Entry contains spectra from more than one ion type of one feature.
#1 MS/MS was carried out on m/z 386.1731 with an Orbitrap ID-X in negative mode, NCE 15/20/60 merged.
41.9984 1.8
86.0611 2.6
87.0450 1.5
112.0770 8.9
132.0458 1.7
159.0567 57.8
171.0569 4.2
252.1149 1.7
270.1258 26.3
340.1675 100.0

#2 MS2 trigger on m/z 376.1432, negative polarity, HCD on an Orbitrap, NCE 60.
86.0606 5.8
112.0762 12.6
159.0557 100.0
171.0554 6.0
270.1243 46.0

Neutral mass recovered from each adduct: 341.1749 from 386.1731 as [M+HCOO]-; 341.1738 from 376.1432 as [M+Cl]-.
- Give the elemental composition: C19H23N3O3
- Fragment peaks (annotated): from the [M+Cl]- precursor, 270.1243 C15H16N3O2-, 159.0557 C9H7N2O-, 112.0762 C6H10NO-, 86.0606 C4H8NO-
- Assigned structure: CCCC(=O)N1CCCC(C(=O)Nc2cccc3c(=O)[nH]ccc23)C1
